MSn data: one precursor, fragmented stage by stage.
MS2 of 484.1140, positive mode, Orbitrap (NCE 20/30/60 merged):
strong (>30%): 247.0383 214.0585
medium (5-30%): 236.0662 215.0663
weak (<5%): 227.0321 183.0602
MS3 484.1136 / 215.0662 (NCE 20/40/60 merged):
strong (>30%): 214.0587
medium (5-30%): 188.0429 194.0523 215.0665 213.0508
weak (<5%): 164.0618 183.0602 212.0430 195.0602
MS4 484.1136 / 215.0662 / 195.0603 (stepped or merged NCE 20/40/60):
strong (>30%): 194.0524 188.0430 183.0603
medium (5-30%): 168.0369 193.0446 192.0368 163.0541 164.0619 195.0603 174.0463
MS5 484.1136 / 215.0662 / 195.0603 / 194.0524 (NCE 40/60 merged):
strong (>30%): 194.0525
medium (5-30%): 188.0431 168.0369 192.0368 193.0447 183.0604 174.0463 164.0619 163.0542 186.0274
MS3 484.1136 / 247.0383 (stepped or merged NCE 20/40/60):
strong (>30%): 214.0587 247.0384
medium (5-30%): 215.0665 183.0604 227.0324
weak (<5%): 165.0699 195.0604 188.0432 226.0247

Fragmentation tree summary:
C24H20F2N3O4S+, minus C10H11N3O4 gives C14H9F2S+
1. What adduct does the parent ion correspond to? [M+H]+
2. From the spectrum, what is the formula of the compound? C24H19F2N3O4S
3. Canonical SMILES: c1(F)c(F)ccc2c1CSc1ccccc1C2N1C2COCCN2C(=O)c2c(O)c(=O)ccn21
4. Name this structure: Baloxavir
